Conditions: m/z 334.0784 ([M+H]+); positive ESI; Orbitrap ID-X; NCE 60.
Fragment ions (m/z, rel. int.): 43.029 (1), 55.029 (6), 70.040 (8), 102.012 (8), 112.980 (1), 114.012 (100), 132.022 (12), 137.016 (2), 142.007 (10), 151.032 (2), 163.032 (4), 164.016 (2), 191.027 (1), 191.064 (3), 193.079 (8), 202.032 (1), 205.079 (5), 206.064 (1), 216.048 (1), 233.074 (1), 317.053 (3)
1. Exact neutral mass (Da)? 333.0718
2. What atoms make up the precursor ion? C14H16N5OS2+
3. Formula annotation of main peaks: 205.079 C11H13N2S+; 193.079 C10H13N2S+; 191.064 C10H11N2S+; 163.032 C8H7N2S+; 142.007 C4H4N3OS+; 114.012 C3H4N3S+; 102.012 C2H4N3S+; 70.040 C2H4N3+
4. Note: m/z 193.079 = C10H13N2S+
5. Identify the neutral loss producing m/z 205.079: C3H3N3OS
6. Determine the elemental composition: C14H15N5OS2
7. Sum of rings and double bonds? 10
8. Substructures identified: amide, nitrile, thioether, thiophene
9. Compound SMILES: c12sc(NC(=O)CSc3ncn[nH]3)c(C#N)c1CCC(C)C2
